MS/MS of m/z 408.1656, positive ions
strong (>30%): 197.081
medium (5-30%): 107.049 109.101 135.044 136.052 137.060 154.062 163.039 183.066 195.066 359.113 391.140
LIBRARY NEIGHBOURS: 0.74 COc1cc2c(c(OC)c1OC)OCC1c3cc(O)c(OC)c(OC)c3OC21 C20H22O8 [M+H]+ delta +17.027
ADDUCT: [M+NH4]+
FORMULA: C20H22O8
INSTRUMENT: Orbitrap ID-X
COLLISION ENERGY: merged NCE 15/20/60
